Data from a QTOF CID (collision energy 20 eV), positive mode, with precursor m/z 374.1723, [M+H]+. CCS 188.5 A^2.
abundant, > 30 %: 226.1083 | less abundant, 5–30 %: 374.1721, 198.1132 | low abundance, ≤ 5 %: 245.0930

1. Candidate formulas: C15H30F2NO3PS (-0.5 ppm), C25H21F2N (+2.2 ppm), C19H23N3O5 (+3.4 ppm), C22H28ClNS (+5.2 ppm), C22H25F2NS (-6.8 ppm); 71 CHNOPSFCl formulas within 10 ppm
2. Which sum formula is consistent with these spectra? C19H23N3O5
3. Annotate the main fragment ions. 245.0930 C13H13N2O3+; 198.1132 C10H16NO3+
4. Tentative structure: COc1ccc(-c2noc(CCCC(=O)N3CCCC(C(=O)O)C3)n2)cc1
